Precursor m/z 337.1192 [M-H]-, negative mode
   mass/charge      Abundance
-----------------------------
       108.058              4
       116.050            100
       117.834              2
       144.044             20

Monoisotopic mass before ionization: 338.1267. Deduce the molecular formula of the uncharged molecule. C19H18N2O4. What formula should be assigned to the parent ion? C19H17N2O4-. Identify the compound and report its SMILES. C(=O)(NCc1cccc(C(=O)O)c1)C1Cc2ccccc2N1C(C)=O. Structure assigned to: 3-({[(2S)-1-acetyl-2,3-dihydro-1H-indol-2-yl]formamido}methyl)benzoic acid. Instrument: Bruker timsTOF Pro 2. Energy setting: 60 eV. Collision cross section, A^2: 201.6.
